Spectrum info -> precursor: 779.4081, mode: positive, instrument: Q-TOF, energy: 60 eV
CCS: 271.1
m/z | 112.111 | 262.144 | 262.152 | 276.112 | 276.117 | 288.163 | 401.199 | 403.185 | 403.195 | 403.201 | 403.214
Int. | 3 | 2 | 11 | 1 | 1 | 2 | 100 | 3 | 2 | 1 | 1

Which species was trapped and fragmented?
[2M+Na]+
Monoisotopic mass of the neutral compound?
378.2089
Neutral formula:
C19H30N4O2S
2D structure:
Cc1nc(C)c(C(C)NC(=O)C2CCCN2C(=O)NC2CCCCC2)s1
